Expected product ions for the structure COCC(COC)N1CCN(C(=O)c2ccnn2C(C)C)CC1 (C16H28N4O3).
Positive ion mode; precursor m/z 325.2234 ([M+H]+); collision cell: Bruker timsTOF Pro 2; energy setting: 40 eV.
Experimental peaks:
95.0244:100[C4H3N2O+] 97.0765:3[C5H9N2+] 98.0841:3 99.0919:3 137.0712:55[C7H9N2O+] 138.0686:12 164.0822:13[C8H10N3O+] 180.1137:3[C9H14N3O+] 193.1092:5[C9H13N4O+] 206.1293:2[C11H16N3O+] 235.1556:18[C12H19N4O+]
Ion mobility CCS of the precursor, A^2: 181.6
